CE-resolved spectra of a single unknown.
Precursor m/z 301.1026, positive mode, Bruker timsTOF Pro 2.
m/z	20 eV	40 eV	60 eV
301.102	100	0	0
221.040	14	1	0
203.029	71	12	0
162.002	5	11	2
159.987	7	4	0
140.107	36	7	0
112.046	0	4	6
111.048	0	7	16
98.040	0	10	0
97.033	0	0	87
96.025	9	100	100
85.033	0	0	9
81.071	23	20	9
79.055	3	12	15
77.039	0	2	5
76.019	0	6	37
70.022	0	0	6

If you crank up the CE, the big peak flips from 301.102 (C13H18FN2O3S+) to 96.025 (C5H3FN+).
Adduct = [M+H]+
Fragments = 221.040 C7H10FN2O3S+; 203.029 C7H8FN2O2S+; 162.002 C5H5FNO2S+; 140.107 C8H14NO+; 96.025 C5H3FN+; 81.071 C6H9+
Formula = C13H17FN2O3S
Smiles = O=S(=O)(c1cncc(F)c1)N1CCOCC12CCCC2
